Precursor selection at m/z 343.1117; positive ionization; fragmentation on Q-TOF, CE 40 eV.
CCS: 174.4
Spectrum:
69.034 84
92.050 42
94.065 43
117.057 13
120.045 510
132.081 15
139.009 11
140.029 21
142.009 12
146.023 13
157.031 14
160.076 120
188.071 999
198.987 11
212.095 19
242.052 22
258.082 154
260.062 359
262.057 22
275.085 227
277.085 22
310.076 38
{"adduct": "[M+H]+", "neutral_mass": "342.1038", "precursor_ion": "C18H19N2O3S+", "fragments": "275.085 C14H15N2O2S+; 260.062 C13H12N2O2S+; 258.082 C14H14N2OS+; 188.071 C11H10NO2+; 120.045 C7H6NO+", "formula": "C18H18N2O3S", "rdbe": "11", "groups": "amide, benzene ring", "smiles": "c1(C(=O)Nc2ccc(S(C)=O)cc2)cccc(NC(=O)C2CC2)c1"}
